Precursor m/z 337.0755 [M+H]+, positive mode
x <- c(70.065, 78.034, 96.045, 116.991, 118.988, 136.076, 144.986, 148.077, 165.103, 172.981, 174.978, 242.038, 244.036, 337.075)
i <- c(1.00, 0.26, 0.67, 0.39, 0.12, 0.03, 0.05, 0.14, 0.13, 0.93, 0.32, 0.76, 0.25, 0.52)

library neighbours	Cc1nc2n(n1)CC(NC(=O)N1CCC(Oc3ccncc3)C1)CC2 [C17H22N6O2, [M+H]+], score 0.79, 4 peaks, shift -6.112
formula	C16H14ClFN2O3
fragments	242.038 C11H10ClFNO2+; 172.981 C7H3ClFO2+; 70.065 C4H8N+
diagnostic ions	70.065 = pyrrolinium (proline/pyrrolidine immonium)
rdbe	10
smiles	Fc1cc(Cl)c(O)c(C(=O)N2CCC(Oc3ccccn3)C2)c1
instrument	Bruker timsTOF Pro 2
collision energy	stepped 20/40/60 eV
ccs	170.6
